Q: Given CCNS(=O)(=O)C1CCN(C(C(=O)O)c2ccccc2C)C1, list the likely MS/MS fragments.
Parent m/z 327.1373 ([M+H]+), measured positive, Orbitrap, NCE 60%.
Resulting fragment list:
46.065; 0.094 [C2H8N+]
70.065; 0.491 [C4H8N+]
79.054; 0.059 [C6H7+]
91.054; 0.307 [C7H7+]
93.069; 1.000 [C7H9+]
95.049; 0.146
103.054; 0.536 [C8H7+]
109.044; 0.055
121.064; 0.381 [C8H9O+]
134.027; 0.035 [C4H8NO2S+]
140.034; 0.072
147.055; 0.033
149.059; 0.074 [C9H9O2+]
165.066; 0.077
172.111; 0.075 [C12H14N+]
179.084; 0.045 [C6H15N2O2S+]
